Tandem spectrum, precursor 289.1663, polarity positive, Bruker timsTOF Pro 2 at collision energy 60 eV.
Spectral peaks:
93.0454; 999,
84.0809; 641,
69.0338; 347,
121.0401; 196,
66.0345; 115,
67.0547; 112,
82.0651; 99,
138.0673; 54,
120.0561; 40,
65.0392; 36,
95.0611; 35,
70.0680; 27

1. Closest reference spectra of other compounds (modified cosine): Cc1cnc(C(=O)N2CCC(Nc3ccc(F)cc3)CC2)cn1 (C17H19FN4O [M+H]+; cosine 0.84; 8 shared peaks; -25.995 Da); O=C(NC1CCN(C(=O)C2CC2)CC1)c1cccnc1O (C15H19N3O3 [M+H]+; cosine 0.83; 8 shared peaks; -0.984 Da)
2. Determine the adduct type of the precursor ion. [M+H]+
3. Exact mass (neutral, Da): 288.1586
4. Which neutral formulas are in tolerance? C15H20N4O2 (+1.4 ppm), C10H23F3N4S (-1.8 ppm), C15H28OS2 (+3.0 ppm); 15 CHNOPSFCl formulas within 10 ppm
5. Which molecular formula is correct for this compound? C15H20N4O2
6. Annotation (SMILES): Cc1cnc(C(=O)NC2CCN(C(=O)C3CC3)CC2)cn1
